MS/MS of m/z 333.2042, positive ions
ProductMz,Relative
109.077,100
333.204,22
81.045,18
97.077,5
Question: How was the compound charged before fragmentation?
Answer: [M+H]+
Question: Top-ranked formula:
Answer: C16H24N6O2
Question: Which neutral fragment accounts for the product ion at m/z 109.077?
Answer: C10H16N4O2
Question: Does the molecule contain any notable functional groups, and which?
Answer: lactam; secondary amine; imidazole
Question: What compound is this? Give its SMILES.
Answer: CCn1cncc1CNC1CCCCN(Cc2nc(C)no2)C1=O
Question: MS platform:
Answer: Bruker timsTOF Pro 2
Question: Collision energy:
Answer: stepped 20/40/60 eV
Question: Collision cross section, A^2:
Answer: 172.0
